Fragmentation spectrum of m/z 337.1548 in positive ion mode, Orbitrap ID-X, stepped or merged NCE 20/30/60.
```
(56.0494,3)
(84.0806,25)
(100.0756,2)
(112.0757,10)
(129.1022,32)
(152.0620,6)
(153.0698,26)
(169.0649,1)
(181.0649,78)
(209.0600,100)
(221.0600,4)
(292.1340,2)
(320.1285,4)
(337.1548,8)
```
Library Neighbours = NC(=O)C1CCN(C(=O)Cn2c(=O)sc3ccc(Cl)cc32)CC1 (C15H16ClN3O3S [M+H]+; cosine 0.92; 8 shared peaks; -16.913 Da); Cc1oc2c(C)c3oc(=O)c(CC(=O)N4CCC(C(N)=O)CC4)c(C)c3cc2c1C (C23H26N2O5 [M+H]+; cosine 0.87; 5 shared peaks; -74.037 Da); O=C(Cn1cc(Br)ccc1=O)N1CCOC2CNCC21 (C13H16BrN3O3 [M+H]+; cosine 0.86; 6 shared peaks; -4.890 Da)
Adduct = [M+H]+
Formula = C20H20N2O3
Smiles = C1(C(N)=O)CCCN(C(=O)Cc2cc3c(ccc4ccccc43)o2)C1
